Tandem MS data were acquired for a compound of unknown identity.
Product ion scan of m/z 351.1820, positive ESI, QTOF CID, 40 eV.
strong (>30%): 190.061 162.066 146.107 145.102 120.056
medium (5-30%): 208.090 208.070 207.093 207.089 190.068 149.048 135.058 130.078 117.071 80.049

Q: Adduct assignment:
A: [M+H]+
Q: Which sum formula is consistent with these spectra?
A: C20H22N4O2
Q: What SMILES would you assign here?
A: Cc1oc(-c2cnn(C)c2)nc1C(=O)NC1(C)CCCc2ccccc21
